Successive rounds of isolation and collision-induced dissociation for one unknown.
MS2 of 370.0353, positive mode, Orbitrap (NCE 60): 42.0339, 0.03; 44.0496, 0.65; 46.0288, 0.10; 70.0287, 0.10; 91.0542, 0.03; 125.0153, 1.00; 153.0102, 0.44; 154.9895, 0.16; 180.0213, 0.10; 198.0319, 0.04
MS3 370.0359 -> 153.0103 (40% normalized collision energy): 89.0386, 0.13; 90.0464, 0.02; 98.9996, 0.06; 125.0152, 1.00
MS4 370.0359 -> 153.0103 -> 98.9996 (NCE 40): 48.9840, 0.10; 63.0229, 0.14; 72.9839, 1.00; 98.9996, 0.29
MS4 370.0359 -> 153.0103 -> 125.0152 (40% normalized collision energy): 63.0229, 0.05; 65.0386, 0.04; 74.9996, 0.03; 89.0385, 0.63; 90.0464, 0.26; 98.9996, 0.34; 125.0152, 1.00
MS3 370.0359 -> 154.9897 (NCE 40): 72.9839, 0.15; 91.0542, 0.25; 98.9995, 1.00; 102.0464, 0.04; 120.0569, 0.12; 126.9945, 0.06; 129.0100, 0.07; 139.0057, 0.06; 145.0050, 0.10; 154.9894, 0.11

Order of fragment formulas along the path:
C15H14Cl2N3O4+ -(C7H8ClN3O3)-> C8H6ClO+ -(C3H2O)-> C5H4Cl+
C15H14Cl2N3O4+ -(C7H8ClN3O3)-> C8H6ClO+ -(CO)-> C7H6Cl+
C15H14Cl2N3O4+ -(C8H10ClN3O2)-> C7H4ClO2+
adduct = [M+H]+
formula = C15H13Cl2N3O4
smiles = NCCOc1ccc(Cl)cc1C(=O)Nc1ccc([N+](=O)[O-])cc1Cl
name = 2-(2-aminoethoxy)-5-chloro-N-(2-chloro-4-nitrophenyl)benzamide
